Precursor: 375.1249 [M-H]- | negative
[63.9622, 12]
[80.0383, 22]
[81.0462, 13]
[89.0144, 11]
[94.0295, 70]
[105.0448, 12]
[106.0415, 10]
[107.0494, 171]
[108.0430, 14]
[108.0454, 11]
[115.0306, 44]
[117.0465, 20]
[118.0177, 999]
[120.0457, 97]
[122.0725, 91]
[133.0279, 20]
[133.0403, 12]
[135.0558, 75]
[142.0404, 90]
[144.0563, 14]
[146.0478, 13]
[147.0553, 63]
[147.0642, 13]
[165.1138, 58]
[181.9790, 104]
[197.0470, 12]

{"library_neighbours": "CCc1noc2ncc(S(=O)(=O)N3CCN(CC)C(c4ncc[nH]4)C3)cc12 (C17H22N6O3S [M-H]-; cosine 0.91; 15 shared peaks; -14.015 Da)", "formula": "C16H20N6O3S", "name": "4-({3-ethyl-[1,2]oxazolo[5,4-b]pyridin-5-yl}sulfonyl)-2-(1H-imidazol-2-yl)-1-methylpiperazine", "smiles": "CCc1noc2ncc(S(=O)(=O)N3CCN(C)C(c4ncc[nH]4)C3)cc12", "instrument": "Bruker timsTOF Pro 2", "collision_energy": "60 eV", "ccs": "178.9"}
